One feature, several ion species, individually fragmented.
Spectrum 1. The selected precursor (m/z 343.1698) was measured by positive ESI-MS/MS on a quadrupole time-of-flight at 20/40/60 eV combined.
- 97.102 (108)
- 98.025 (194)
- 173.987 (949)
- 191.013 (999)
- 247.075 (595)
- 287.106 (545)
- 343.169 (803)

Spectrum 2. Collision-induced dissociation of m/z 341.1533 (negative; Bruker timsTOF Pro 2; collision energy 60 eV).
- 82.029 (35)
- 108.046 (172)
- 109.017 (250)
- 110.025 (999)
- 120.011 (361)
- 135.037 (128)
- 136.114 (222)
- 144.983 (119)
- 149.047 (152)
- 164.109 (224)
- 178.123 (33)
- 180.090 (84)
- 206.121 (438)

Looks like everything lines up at 342.1625 from 343.1698 as [M+H]+; 342.1606 from 341.1533 as [M-H]- neutral.
Provide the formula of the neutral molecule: C16H26N2O4S
Q: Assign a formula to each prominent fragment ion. from the [M+H]+ precursor, 287.106 C12H19N2O4S+; 247.075 C9H15N2O4S+; 173.987 C5H4NO4S+; 97.102 C7H13+
Give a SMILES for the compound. CC1CCCCC1NC(=O)c1ccc(S(=O)(=O)NC(C)(C)C)o1
